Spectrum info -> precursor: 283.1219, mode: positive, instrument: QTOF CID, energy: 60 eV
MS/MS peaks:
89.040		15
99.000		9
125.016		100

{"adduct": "[M+H]+", "neutral_mass": "282.1135", "formula": "C14H19ClN2O2", "smiles": "c1cc(Cl)ccc1CNCC1(C(N)=O)CCOCC1"}
